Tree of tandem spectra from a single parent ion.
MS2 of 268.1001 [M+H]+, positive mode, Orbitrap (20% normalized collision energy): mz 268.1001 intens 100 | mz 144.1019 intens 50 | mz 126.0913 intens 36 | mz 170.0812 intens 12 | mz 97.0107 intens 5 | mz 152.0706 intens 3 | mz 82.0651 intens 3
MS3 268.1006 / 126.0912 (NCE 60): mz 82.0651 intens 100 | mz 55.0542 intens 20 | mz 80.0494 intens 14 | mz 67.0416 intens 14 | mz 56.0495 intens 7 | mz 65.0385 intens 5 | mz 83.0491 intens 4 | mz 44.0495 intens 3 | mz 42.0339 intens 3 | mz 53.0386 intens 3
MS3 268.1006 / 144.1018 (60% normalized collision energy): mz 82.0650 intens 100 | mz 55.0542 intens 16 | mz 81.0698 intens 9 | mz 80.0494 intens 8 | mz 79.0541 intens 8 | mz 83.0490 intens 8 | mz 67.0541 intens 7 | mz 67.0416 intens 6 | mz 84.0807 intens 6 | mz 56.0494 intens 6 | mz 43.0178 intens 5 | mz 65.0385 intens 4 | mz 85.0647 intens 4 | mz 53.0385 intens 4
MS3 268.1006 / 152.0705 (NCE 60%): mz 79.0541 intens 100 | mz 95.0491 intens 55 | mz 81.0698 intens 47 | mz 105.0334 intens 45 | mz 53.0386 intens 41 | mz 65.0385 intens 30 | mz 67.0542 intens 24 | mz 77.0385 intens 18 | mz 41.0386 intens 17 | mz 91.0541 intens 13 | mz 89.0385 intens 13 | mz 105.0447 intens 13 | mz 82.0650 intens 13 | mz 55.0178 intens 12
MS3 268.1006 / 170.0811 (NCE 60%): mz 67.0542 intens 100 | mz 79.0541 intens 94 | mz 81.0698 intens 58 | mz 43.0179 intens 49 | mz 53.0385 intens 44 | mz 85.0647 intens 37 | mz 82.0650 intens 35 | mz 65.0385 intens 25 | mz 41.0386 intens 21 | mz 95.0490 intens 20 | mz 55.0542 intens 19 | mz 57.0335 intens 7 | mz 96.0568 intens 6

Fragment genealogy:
C13H18NO3S+, minus C6H6O2S gives C7H12NO+
C13H18NO3S+, minus C6H4OS gives C7H14NO2+
C13H18NO3S+, minus C5H8OS gives C8H10NO2+
C13H18NO3S+, minus C5H6S gives C8H12NO3+
Top-ranked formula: C13H17NO3S. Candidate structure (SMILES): O=C(O)CC1CCN(C(=O)Cc2cccs2)CC1.
